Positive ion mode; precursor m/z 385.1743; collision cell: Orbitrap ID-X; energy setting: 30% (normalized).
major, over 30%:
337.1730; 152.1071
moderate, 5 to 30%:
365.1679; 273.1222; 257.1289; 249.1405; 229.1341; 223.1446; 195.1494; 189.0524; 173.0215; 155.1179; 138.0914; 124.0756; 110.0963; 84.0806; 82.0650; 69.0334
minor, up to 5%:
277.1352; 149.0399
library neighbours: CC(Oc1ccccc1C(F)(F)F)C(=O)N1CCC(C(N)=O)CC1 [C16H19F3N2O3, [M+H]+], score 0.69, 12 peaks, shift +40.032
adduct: [M+H]+
candidate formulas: C14H26F6N2OS (+0.1 ppm), C9H24F4N8O2S (-2.3 ppm), C19H23F3N2O3 (+2.5 ppm); 48 CHNOPSFCl formulas within 5 ppm
formula: C19H23F3N2O3
smiles: CC(Oc1ccccc1C(F)(F)F)C(=O)N1CCC(NC(=O)C2CC2)CC1
